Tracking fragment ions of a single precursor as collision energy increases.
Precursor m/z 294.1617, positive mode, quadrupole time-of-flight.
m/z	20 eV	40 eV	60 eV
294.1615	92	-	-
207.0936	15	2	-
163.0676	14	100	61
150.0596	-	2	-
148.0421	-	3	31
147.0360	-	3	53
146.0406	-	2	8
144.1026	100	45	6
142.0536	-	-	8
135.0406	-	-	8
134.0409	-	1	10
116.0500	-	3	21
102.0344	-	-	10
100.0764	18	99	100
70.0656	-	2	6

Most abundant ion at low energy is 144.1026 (C7H14NO2+); at high energy it is 100.0764 (C5H10NO+).
1. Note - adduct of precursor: [M+H]+
2. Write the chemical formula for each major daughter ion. 207.0936 C11H12FN2O+; 163.0676 C9H8FN2+; 147.0360 C8H4FN2+; 144.1026 C7H14NO2+; 102.0344 C7H4N+; 100.0764 C5H10NO+
3. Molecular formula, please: C15H20FN3O2
4. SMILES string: CN(CC(O)CN1CCOCC1)c1ccc(C#N)cc1F
